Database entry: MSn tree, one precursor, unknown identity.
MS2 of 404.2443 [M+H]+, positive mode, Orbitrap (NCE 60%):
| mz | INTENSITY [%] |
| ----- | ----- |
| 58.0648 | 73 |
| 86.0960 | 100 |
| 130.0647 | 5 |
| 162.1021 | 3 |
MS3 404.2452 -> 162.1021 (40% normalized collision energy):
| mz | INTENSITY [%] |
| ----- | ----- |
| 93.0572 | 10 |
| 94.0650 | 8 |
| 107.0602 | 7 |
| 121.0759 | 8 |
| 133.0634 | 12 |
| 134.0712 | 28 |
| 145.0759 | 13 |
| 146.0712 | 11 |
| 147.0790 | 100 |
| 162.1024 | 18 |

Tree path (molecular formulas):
C24H30N5O+ -(C15H18N2O)-> C9H12N3+
MolecularFormula: C24H29N5O
Structure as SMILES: Cc1nc2cc(NC(=O)CCc3c[nH]c4ccccc34)ccc2n1CCCN(C)C
